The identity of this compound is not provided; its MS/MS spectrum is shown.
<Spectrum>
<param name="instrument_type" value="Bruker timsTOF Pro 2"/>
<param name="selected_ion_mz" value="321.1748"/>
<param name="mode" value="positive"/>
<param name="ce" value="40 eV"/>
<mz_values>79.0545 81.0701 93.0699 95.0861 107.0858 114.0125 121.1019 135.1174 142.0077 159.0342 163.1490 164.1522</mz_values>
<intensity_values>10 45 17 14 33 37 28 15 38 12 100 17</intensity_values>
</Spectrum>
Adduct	[M+H]+
Neutral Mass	320.1671
Fragments	163.1490 C12H19+; 142.0077 C4H4N3OS+; 114.0125 C3H4N3S+; 107.0858 C8H11+; 81.0701 C6H9+
Formula	C16H24N4OS
Rdbe	7
Smiles	CC(NC(=O)CSc1nnc[nH]1)C12CC3CC(CC(C3)C1)C2
